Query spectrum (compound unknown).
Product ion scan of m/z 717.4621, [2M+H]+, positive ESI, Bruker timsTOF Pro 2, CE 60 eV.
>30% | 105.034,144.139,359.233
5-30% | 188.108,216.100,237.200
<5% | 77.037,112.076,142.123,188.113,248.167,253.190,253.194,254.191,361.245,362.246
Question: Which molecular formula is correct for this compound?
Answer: C21H30N2O3
Question: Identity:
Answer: 3-[1-(1-benzoylpiperidine-4-carbonyl)piperidin-4-yl]propan-1-ol
Question: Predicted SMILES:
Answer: O=C(c1ccccc1)N1CCC(C(=O)N2CCC(CCCO)CC2)CC1
